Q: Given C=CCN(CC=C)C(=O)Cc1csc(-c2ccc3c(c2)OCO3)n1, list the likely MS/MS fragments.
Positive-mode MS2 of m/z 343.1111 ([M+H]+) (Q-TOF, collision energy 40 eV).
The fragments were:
strong (>30%): 218.0275
medium (5-30%): 70.9952 98.0972 148.0401 220.0253
weak (<5%): 161.0063 188.0167 246.0216 258.0579
Ion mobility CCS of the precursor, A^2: 181.6
